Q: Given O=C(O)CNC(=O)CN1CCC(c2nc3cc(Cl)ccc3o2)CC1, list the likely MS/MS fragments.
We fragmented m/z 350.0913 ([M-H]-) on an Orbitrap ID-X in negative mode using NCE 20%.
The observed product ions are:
350.0910 100
306.1013 4
249.0795 7
74.0242 36
